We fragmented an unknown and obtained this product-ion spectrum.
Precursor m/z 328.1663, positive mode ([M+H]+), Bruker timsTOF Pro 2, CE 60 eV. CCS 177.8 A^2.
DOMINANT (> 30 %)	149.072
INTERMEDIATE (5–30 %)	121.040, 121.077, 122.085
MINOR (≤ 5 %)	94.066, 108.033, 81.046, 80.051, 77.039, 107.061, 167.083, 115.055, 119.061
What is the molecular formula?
C18H21N3O3
RDB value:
10
Which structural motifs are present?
carboxylic acid, amide, benzene ring, pyrazole
Translate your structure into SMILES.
O=C(NCC(C)(C(=O)O)c1ccccc1)c1cnn2c1CCCC2
